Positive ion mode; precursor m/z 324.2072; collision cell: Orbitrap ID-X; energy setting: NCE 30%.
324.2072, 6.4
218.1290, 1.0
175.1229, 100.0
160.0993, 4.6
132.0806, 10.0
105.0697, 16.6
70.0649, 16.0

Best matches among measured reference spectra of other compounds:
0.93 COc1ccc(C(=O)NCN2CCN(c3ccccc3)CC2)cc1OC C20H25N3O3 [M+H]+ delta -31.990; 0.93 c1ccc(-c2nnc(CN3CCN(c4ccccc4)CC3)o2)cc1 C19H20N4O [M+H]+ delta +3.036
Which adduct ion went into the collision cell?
[M+H]+
Calc. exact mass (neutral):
323.1998
Which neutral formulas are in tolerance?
C20H25N3O (+0.5 ppm), C10H23F2N9O (+1.7 ppm), C12H29N5O3S (+2.5 ppm); 7 CHNOPSFCl formulas within 5 ppm
What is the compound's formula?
C20H25N3O
MS2 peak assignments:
175.1229 C11H15N2+; 160.0993 C10H12N2+; 132.0806 C9H10N+; 105.0697 C8H9+; 70.0649 C4H8N+
Determine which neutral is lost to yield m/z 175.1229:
C9H11NO
Propose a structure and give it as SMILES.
Cc1ccc(CNC(=O)CN2CCN(c3ccccc3)CC2)cc1
